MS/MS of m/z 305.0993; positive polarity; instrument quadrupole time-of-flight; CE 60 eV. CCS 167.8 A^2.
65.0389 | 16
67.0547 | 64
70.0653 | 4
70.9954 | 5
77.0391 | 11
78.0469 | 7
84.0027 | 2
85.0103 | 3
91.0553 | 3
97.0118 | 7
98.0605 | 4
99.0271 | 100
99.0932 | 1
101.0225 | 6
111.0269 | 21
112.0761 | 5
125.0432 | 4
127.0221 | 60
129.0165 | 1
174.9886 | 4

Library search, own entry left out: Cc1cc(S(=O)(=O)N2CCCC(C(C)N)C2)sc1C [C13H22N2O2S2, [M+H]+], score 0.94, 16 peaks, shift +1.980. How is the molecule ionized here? [M+H]+. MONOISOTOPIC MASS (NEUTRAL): 304.0915. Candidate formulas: C9H21O9P (-1.0 ppm), C10H21ClO8 (-1.6 ppm), C12H20N2O3S2 (+1.6 ppm), C12H17FN2O4S (+8.9 ppm); 56 CHNOPSFCl formulas within 10 ppm. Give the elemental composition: C12H20N2O3S2. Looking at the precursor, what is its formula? C12H21N2O3S2+. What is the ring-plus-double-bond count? 4. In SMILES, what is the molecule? Cc1cc(S(=O)(=O)N2CCOC(C(C)N)C2)sc1C. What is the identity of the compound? 1-{4-[(4,5-dimethylthiophen-2-yl)sulfonyl]morpholin-2-yl}ethan-1-amine.
